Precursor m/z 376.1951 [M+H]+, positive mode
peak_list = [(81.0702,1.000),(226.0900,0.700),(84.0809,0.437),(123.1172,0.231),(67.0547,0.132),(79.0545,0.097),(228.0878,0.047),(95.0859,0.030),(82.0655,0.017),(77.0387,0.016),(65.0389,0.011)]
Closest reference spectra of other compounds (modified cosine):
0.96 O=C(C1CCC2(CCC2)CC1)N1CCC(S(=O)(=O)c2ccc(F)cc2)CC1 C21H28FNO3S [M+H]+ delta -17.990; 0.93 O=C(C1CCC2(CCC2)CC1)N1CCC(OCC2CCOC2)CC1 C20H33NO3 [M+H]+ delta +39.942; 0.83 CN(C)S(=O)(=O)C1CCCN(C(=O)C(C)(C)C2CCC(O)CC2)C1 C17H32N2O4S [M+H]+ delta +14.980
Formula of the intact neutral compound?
C21H29NO3S
What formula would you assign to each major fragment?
226.0900 C11H16NO2S+; 123.1172 C9H15+; 84.0809 C5H10N+; 81.0702 C6H9+; 79.0545 C6H7+; 67.0547 C5H7+
What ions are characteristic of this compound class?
84.0809 = tetrahydropyridinium (piperidine type)
Contained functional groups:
amide, sulfone, benzene ring, piperidine
Resolved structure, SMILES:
O=C(C1CCC2(CCC2)CC1)N1CCC(S(=O)(=O)c2ccccc2)CC1
Instrument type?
Bruker timsTOF Pro 2
Collision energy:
40 eV
CCS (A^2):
193.1
